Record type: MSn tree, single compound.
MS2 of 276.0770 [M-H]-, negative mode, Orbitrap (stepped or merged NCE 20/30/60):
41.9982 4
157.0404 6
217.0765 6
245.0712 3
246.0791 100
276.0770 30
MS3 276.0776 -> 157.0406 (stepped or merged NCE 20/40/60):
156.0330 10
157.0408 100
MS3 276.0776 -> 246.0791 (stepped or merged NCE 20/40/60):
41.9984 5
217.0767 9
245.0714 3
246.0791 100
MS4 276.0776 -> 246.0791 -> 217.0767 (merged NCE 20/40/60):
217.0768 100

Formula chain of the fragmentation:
C16H10N3O2- -(NO)-> C16H10N2O- -(CHO)-> C15H9N2-
Q: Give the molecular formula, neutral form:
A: C16H11N3O2
Q: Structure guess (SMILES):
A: O=Nc1c(-c2c(O)[nH]c3ccccc23)[nH]c2ccccc12
Q: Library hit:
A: INDIRUBIN-3'-MONOXIME
